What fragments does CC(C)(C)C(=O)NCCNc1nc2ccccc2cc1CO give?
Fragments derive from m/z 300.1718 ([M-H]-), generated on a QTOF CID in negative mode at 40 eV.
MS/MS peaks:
+++ [over 30%]: 143.062 [C9H7N2-]
++ [5 to 30%]: 145.077 [C9H9N2-] 100.077 [C5H10NO-]
+ [up to 5%]: 270.161 [C16H20N3O-] 169.077 [C11H9N2-]
